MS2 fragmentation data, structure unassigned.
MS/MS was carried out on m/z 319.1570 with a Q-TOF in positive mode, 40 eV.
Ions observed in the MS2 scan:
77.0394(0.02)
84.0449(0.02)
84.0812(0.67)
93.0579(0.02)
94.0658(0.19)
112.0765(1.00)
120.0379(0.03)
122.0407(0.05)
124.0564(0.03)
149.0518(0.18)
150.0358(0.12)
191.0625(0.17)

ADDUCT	[M+H]+
FORMULA	C16H19FN4O2
GROUPS	amide, secondary amine, benzene ring, piperidine, aryl fluoride
NAME	N-[(2-fluorophenyl)(5-methyl-1,2,4-oxadiazol-3-yl)methyl]piperidine-4-carboxamide
SMILES	Cc1nc(C(NC(=O)C2CCNCC2)c2ccccc2F)no1
